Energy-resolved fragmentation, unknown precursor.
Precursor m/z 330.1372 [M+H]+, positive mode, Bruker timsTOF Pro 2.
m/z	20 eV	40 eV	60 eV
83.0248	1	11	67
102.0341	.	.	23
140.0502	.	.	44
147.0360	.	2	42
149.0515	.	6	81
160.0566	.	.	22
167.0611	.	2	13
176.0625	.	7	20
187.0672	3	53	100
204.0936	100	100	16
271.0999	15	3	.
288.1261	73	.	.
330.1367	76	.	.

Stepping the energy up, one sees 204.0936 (C11H11FN3+) lose its lead to 187.0672 (C11H8FN2+).
Molecular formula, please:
C16H16FN5O2
Compound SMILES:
CC(=O)NC1(c2nc(C)no2)CCN(c2ccc(C#N)cc2F)C1
Give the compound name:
N-[1-(4-cyano-2-fluorophenyl)-3-(3-methyl-1,2,4-oxadiazol-5-yl)pyrrolidin-3-yl]acetamide
